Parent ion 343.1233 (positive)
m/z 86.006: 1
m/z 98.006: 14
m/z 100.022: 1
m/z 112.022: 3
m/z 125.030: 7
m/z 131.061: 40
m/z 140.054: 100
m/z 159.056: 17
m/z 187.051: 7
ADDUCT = [M+H]+
NEUTRAL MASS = 342.1150
CANDIDATE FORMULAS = C17H18N4O2S (+2.9 ppm), C10H21ClFN6O2P (+7.0 ppm), C20H20FO2P (-7.2 ppm), C11H20ClF5N2O2 (+7.8 ppm), C16H23Cl2F3 (+9.2 ppm); 80 CHNOPSFCl formulas within 10 ppm
FORMULA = C17H18N4O2S
FRAGMENTS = 187.051 C10H7N2O2+; 159.056 C9H7N2O+; 140.054 C7H10NS+; 131.061 C8H7N2+; 125.030 C6H7NS+
RDBE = 11
SMILES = CCC(C)(NC(=O)Cn1c(=O)cnc2ccccc21)c1nccs1
INSTRUMENT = Bruker timsTOF Pro 2
COLLISION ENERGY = 40 eV
